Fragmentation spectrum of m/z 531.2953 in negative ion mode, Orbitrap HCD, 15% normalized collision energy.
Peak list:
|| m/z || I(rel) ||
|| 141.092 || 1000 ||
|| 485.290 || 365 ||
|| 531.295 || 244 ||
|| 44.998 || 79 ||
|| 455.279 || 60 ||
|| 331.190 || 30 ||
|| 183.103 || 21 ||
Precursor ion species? [M+HCOO]-. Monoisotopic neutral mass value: 486.2981. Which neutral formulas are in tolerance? C24H42F4O5 (+0.5 ppm), C29H42O6 (-2.1 ppm), C22H42ClF3N4O2 (+4.6 ppm); 57 CHNOPSFCl formulas within 5 ppm. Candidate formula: C29H42O6. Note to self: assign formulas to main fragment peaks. 485.290 C29H41O6-, 455.279 C28H39O5-, 141.092 C8H13O2-, 44.998 CHO2-. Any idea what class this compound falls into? Lipids and lipid-like molecules > Steroids and steroid derivatives > Pregnane steroids. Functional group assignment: ester; ketone; alcohol; steroid-type tetracycle. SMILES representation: CC12CCC(=O)C=C1CCC1C2C(O)CC2(C)C1CCC2(O)C(=O)COC(=O)CCC1CCCC1. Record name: Hydrocortisone cypionate.
